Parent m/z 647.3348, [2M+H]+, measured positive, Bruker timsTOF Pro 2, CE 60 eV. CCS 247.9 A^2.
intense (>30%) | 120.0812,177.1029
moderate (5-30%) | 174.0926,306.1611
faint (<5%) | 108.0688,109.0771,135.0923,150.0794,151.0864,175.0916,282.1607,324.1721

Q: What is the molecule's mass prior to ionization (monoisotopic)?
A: 323.1634
Q: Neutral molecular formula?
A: C19H21N3O2
Q: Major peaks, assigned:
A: 306.1611 C19H20N3O+; 177.1029 C10H13N2O+; 174.0926 C11H12NO+; 151.0864 C8H11N2O+; 120.0812 C8H10N+
Q: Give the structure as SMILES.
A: CC(=O)Nc1cccc(NC2CCN(c3ccc(C)cc3)C2=O)c1
